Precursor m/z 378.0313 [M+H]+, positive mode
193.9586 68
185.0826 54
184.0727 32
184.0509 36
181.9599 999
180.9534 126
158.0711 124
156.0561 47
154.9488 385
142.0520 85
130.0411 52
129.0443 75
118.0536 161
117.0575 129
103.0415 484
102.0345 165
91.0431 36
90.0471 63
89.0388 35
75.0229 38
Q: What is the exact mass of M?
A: 377.0236
Q: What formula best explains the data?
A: C13H12BrN7O2
Q: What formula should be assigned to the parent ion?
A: C13H13BrN7O2+
Q: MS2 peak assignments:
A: 154.9488 C6H4Br+, 130.0411 C7H4N3+, 75.0229 C6H3+
Q: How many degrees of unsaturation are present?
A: 11
Q: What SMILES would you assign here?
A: CNC(=O)Cc1noc(Cn2nnc(-c3ccc(Br)cc3)n2)n1
Q: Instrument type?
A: Bruker timsTOF Pro 2
Q: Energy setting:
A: 60 eV
Q: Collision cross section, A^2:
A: 190.6
